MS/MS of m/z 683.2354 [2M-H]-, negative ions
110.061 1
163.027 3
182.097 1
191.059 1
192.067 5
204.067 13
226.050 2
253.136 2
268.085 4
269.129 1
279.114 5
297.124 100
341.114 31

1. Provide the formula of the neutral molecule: C18H18N2O5
2. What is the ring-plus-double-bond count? 11
3. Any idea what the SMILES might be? CCN(C(=O)c1ccc(C(=O)O)o1)C1CCN(c2ccccc2)C1=O
4. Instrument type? Bruker timsTOF Pro 2
5. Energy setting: 40 eV
6. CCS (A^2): 245.8
